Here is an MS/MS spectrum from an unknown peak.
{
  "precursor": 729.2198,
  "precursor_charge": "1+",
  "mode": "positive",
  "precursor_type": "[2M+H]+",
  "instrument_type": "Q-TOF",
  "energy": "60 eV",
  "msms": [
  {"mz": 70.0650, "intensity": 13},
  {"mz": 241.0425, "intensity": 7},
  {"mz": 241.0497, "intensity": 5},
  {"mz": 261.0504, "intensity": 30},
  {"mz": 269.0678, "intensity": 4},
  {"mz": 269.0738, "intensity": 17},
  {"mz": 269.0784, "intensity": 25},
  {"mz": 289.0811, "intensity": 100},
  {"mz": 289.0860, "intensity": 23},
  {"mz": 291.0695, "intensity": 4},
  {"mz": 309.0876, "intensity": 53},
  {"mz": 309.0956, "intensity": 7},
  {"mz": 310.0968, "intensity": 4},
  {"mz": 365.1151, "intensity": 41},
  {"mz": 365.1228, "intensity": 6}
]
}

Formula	C15H19F3N2O3S
Smiles	CCC(=O)N1CCC(Nc2ccc(S(C)(=O)=O)cc2C(F)(F)F)C1
Name	1-(3-{[4-methanesulfonyl-2-(trifluoromethyl)phenyl]amino}pyrrolidin-1-yl)propan-1-one
